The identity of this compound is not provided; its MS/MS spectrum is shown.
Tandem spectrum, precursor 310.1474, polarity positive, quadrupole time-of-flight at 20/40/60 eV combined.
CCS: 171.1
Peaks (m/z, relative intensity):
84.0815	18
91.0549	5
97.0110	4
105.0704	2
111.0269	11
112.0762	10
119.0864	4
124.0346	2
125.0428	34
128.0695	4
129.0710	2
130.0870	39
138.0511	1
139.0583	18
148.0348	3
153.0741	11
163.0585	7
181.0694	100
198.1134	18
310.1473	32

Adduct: [M+H]+
Formula: C16H23NO3S
Smiles: Cc1cc(CCCC(=O)N2CCC(C)(C(=O)O)C2)c(C)s1
